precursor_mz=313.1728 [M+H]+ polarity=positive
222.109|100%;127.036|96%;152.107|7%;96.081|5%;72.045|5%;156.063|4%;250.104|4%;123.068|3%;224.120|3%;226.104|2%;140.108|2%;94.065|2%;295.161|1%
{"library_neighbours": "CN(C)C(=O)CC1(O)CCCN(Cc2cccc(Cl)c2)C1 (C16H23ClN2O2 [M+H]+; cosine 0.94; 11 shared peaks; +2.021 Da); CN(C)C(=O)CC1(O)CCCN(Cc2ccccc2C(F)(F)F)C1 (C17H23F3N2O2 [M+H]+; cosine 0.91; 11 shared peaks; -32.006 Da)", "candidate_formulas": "C11H28N4O2S2 (+0.5 ppm), C16H22F2N2O2 (+1.9 ppm), C14H27F2O3P (-3.4 ppm); 27 CHNOPSFCl formulas within 10 ppm", "formula": "C16H22F2N2O2", "smiles": "CN(C)C(=O)CC1(O)CCCN(Cc2cc(F)ccc2F)C1", "instrument": "Bruker timsTOF Pro 2", "collision_energy": "40 eV", "ccs": "167.9"}
